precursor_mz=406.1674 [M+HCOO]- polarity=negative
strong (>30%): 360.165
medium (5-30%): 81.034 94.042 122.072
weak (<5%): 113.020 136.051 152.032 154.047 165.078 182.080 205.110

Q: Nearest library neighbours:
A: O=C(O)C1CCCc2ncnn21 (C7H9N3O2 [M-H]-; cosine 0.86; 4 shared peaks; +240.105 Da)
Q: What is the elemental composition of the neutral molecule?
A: C18H21F2N5O
Q: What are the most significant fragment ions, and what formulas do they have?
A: 360.165 C18H20F2N5O-; 205.110 C10H13N4O-; 165.078 C7H9N4O-; 154.047 C8H6F2N-; 122.072 C6H8N3-; 113.020 C6H3F2-; 81.034 C5H5O-
Q: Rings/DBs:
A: 10
Q: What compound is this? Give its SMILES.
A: O=C(NCC1CN(Cc2ccc(F)c(F)c2)C1)C1CCc2nncn2C1
Q: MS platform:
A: Bruker timsTOF Pro 2
Q: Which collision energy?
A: stepped 20/40/60 eV
Q: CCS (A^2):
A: 196.6
